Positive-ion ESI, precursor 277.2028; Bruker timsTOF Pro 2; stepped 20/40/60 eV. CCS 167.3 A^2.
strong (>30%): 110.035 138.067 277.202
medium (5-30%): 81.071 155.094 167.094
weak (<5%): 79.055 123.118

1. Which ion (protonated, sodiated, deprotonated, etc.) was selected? [M+H]+
2. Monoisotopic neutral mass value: 276.1950
3. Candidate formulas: C15H24N4O (+1.9 ppm), C13H29N2O2P (-4.1 ppm), C14H29ClN2O (-4.8 ppm), C14H28O5 (+6.7 ppm), C8H21FN10 (+7.4 ppm); 7 CHNOPSFCl formulas within 10 ppm
4. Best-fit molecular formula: C15H24N4O
5. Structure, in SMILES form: CCn1nc(C)c(C(=O)N2CCCC2C2CCCC2)n1
